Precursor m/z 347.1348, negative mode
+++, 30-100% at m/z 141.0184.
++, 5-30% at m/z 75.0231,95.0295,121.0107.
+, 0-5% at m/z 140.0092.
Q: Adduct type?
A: [M-H]-
Q: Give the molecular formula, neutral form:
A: C17H21FN4OS
Q: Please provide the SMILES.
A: CSc1cccc(F)c1C(=O)NC1CCCN(c2ccnn2C)C1
Q: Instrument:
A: Bruker timsTOF Pro 2
Q: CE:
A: stepped 20/40/60 eV
Q: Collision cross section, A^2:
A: 183.0
